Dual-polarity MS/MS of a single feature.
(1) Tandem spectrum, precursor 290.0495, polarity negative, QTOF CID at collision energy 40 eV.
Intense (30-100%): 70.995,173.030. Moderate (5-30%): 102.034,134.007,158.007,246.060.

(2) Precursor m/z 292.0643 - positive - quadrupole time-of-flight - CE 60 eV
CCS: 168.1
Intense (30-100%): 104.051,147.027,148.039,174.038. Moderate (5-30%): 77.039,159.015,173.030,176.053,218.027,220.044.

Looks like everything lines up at 291.0568 from 290.0495 as [M-H]-, 291.0570 from 292.0643 as [M+H]+ neutral.
{"formula": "C14H13NO4S", "fragments": "from the [M-H]- precursor, 246.060 C13H12NO2S-; 173.030 C10H7NS-; 158.007 C9H4NS-; 134.007 C7H4NS-", "smiles": "CCOC(=O)c1sc(-c2cccc(C(=O)O)c2)nc1C"}
